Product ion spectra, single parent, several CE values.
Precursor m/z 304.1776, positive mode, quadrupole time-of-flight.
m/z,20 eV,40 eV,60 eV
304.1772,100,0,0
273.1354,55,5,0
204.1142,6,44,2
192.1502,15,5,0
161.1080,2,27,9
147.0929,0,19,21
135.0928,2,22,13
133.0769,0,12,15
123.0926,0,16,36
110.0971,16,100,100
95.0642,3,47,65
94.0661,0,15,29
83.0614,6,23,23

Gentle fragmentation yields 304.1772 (C15H22N5O2+) as the main ion, while stronger fragmentation makes 110.0971 (C7H12N+) the main ion.
Q: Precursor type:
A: [M+H]+
Q: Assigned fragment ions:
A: 273.1354 C14H17N4O2+, 204.1142 C11H14N3O+, 192.1502 C11H18N3+, 161.1080 C10H13N2+, 147.0929 C9H11N2+, 135.0928 C8H11N2+, 133.0769 C8H9N2+, 123.0926 C7H11N2+
Q: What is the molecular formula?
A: C15H21N5O2
Q: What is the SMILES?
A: CN1CCCC(CNC(=O)c2ccon2)C1c1cncn1C
